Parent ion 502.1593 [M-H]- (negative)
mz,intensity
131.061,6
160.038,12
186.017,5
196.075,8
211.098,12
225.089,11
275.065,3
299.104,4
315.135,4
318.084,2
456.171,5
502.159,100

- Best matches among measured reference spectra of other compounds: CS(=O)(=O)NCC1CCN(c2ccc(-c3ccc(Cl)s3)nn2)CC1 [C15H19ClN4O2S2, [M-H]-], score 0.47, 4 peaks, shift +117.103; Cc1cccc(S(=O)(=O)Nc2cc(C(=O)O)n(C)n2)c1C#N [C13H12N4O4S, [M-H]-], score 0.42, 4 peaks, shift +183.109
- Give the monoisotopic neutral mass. 503.1681
- Neutral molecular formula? C26H20F3N7O
- Can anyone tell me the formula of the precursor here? C26H19F3N7O-
- Give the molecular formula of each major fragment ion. 225.089 C11H9N6-, 186.017 C8H3F3NO-, 131.061 C8H7N2-
- Report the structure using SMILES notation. Cc1ccc(C(=O)Nc2cccc(C(F)(F)F)c2)cc1Nc1nc(-c2cccnc2)nc2nn(C)cc12
- Common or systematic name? NVP-BHG712 isomer
- Instrument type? Orbitrap ID-X
- Energy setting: NCE 20/60 merged
